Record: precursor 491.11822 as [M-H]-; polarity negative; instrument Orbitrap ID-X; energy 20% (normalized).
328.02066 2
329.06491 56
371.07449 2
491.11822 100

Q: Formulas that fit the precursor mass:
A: C11H23F6N8O3PS (-0.1 ppm), C28H20N4O3S (-0.2 ppm), C23H24O12 (-2.6 ppm), C17H28ClF2N2O8P (+3.1 ppm); 237 CHNOPSFCl formulas within 5 ppm
Q: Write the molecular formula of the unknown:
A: C23H24O12
Q: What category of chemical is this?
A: Flavonoids / Flavonoid glycosides
Q: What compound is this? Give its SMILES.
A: COc1cc(-c2cc(=O)c3c(OC4OC(CO)C(O)C(O)C4O)cc(O)cc3o2)cc(OC)c1O
Q: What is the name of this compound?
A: Tricin 5-glucoside
